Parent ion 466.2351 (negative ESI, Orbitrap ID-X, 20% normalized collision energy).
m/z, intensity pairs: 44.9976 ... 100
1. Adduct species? [M+HCOO]-
2. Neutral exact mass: 421.2365
3. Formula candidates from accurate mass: C25H31N3O3 (+0.8 ppm), C24H36ClNO3 (-3.5 ppm), C18H28FN9O2 (+4.5 ppm); 34 CHNOPSFCl formulas within 5 ppm
4. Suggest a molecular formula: C25H31N3O3
5. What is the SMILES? C(=O)(OC(C)(C)C)N1CCC(C(CO)n2c(-c3ccccc3)nc3ccccc32)CC1
